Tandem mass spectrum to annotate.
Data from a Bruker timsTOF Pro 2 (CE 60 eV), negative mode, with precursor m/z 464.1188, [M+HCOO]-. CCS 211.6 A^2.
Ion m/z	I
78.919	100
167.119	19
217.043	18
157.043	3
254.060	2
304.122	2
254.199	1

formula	C20H26BrN3O2
groups	amide, urea, benzene ring, piperidine, aryl bromide
smiles	O=C(NCC1(c2cccc(Br)c2)CC1)NC1CCN(C(=O)C2CC2)CC1
